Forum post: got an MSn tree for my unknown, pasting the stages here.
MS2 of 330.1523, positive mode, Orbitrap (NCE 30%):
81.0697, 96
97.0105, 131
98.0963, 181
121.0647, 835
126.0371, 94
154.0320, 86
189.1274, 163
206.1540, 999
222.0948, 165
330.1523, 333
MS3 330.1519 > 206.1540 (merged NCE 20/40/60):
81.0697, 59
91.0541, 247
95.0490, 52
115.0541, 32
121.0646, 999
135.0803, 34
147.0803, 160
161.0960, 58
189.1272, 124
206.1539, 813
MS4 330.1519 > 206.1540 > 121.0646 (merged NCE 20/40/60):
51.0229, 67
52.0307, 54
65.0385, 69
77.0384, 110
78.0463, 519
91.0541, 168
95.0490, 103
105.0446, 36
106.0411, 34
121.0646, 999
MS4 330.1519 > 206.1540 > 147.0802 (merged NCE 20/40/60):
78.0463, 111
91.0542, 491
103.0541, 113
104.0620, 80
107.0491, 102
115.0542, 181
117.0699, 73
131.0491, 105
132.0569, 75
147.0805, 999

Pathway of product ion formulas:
C19H24NO2S+ -(C6H4OS)-> C13H20NO+ -(C5H11N)-> C8H9O+
C19H24NO2S+ -(C6H4OS)-> C13H20NO+ -(C3H9N)-> C10H11O+
1. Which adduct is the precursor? [M+H]+
2. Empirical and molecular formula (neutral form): C19H23NO2S
3. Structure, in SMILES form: COc1ccc(C2CCCCN(C(=O)Cc3ccsc3)C2)cc1
